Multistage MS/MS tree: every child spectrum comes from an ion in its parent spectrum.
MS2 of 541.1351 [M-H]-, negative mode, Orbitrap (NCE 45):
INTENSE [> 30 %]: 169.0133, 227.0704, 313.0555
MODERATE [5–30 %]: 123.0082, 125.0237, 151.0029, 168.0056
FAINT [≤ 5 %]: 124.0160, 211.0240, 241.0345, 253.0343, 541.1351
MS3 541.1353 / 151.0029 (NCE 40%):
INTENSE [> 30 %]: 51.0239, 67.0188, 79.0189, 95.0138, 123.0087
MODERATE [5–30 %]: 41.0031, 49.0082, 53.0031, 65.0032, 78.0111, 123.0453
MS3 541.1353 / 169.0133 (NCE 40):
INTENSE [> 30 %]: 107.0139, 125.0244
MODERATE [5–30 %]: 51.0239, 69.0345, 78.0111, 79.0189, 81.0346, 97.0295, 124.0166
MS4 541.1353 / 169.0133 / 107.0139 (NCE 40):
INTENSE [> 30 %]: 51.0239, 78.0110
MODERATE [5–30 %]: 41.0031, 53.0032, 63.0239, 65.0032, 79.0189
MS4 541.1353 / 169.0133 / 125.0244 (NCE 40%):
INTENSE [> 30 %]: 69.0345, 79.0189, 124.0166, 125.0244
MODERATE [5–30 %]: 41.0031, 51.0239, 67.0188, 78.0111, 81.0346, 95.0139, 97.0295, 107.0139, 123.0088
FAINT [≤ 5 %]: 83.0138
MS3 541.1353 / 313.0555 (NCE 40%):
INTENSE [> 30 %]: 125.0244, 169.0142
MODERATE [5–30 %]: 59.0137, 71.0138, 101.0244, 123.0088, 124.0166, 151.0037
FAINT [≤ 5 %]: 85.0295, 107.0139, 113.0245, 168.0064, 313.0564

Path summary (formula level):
C27H25O12-, minus C20H22O8 gives C7H3O4-
C27H25O12-, minus C20H20O7 gives C7H5O5-, minus CH2O3 gives C6H3O2-
C27H25O12-, minus C20H20O7 gives C7H5O5-, minus CO2 gives C6H5O3-
C27H25O12-, minus C14H12O3 gives C13H13O9-
1. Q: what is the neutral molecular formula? C27H26O12
2. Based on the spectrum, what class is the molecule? Phenylpropanoids and polyketides / Stilbenes
3. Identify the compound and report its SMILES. O=C(OCC1OC(Oc2ccc(C=Cc3cc(O)cc(O)c3)cc2)C(O)C(O)C1O)c1cc(O)c(O)c(O)c1
4. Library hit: Resveratrol 4'-(6-galloylglucoside)
